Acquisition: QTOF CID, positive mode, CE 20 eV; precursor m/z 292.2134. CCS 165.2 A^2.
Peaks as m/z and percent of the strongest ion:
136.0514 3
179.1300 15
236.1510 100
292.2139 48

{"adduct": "[M+H]+", "neutral_mass": "291.2059", "formula": "C15H25N5O", "precursor_ion": "C15H26N5O+", "smiles": "CC(C)(C)NCC(=O)N1CCC(Nc2cccnn2)CC1"}
